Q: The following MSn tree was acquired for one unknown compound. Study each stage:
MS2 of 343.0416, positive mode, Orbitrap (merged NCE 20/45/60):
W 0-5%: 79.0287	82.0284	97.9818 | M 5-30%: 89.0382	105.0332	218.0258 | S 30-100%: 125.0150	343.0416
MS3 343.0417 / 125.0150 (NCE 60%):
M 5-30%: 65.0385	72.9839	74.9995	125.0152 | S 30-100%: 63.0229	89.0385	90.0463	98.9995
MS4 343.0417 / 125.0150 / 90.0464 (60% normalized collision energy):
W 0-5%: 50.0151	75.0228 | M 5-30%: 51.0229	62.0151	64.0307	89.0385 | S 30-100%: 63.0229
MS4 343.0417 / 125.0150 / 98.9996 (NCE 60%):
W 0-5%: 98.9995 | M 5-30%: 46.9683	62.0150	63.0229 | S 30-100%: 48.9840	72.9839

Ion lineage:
C16H12ClN4OS+, minus C9H6N4OS gives C7H6Cl+, minus Cl gives C7H6+
C16H12ClN4OS+, minus C9H6N4OS gives C7H6Cl+, minus C2H2 gives C5H4Cl+
Adduct	[M+H]+
Formula	C16H11ClN4OS
Smiles	Clc1cccc(CSc2nnc3ccc(-c4ccco4)nn23)c1
